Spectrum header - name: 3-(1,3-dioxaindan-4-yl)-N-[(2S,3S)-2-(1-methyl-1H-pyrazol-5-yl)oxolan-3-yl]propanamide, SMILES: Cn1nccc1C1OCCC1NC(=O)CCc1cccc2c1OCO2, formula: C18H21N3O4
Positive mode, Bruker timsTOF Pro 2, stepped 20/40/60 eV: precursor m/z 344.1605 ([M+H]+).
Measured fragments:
[135.045,0.52],[138.103,0.15],[149.061,0.10],[150.103,0.23],[151.088,0.31],[168.114,1.00],[262.108,0.17],[344.161,0.79]
